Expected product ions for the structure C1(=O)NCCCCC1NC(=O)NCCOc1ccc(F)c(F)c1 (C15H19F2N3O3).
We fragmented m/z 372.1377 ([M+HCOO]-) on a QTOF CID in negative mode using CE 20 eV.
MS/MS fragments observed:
129.016 Th, 100 = C6H3F2O-
153.067 Th, 7 = C7H9N2O2-
326.127 Th, 4
CCS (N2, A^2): 187.6
